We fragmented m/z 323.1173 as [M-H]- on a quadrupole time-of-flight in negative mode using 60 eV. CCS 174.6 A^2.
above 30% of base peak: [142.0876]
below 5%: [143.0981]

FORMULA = C16H21ClN2O3
RDBE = 7
SMILES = Cc1cc(CNC(=O)N2CC(C)CC(C(=O)O)C2)ccc1Cl
